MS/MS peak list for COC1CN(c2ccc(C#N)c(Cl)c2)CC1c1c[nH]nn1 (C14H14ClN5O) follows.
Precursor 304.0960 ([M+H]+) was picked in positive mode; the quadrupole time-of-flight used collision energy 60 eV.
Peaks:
[80.050, 76]
[92.050, 49]
[93.058, 69]
[100.019, 87]
[135.996, 100]
[142.053, 75]
[164.002, 43]
[215.038, 63]
